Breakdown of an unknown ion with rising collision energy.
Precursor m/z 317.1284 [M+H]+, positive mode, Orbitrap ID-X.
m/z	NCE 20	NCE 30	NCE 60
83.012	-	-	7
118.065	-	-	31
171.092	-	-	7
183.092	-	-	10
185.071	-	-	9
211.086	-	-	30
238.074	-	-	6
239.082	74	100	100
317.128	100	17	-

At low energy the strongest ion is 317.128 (C20H17N2O2+), but at high energy 239.082 (C14H11N2O2+) outgrows it.
Neutral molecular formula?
C20H16N2O2
Identify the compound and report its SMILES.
Cc1c(C#N)c(O)c(Cc2ccccc2)c(=O)n1-c1ccccc1
